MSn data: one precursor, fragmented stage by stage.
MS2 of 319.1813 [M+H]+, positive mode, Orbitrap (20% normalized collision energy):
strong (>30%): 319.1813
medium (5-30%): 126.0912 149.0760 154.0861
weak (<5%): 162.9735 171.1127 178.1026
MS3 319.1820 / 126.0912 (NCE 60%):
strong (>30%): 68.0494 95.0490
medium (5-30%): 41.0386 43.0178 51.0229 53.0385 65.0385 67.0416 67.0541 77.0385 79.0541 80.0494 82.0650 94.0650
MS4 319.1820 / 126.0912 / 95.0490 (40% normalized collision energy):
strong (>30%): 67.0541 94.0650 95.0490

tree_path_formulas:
C18H24FN2O2+, minus C11H12FNO gives C7H12NO+, minus CH5N gives C6H7O+
Formula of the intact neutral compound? C18H23FN2O2. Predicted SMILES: O=C(NCC1(c2ccc(F)cc2)CC1)C12CNCC1CCOC2.
